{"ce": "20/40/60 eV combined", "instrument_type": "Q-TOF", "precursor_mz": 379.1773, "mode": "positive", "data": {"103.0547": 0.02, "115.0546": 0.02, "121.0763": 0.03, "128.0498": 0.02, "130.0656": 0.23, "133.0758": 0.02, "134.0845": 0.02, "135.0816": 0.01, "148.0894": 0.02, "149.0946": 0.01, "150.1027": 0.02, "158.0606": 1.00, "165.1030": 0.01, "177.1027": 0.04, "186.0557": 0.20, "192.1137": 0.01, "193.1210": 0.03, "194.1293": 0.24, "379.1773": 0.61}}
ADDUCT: [M+H]+
FORMULA: C21H22N4O3
SMILES: O=C(Cc1cc2ccccc2[nH]c1=O)NCc1ccnc(N2CCOCC2)c1
NAME: N-{[2-(morpholin-4-yl)pyridin-4-yl]methyl}-2-(2-oxo-1,2-dihydroquinolin-3-yl)acetamide
